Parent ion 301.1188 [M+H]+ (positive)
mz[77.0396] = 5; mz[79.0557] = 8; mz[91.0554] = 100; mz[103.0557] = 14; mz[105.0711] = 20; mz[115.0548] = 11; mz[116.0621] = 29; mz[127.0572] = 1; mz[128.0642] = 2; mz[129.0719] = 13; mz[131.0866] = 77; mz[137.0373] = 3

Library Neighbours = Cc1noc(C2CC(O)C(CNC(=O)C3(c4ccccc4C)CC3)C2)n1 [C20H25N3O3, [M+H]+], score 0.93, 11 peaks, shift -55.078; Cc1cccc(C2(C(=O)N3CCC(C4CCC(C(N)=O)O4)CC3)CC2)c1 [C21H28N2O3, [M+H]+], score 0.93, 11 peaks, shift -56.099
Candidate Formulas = C8H18ClFN6O3 (+0.8 ppm), C16H16N2O4 (+1.7 ppm), C17H12N6 (-2.7 ppm), C10H17N6O3P (+5.2 ppm), C7H15F3N8S (+7.6 ppm); 43 CHNOPSFCl formulas within 10 ppm
Formula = C16H16N2O4
Diagnostic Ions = 91.0554 = benzyl/tropylium; 77.0396 = phenyl
Rdbe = 10
Smiles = COC(=O)c1cc(C(=O)NC2CCC2c2ccccc2)on1
Name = rac-methyl 5-{[(1R,2R)-2-phenylcyclobutyl]carbamoyl}-1,2-oxazole-3-carboxylate
Instrument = Bruker timsTOF Pro 2
Collision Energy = 40 eV
Ccs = 194.2
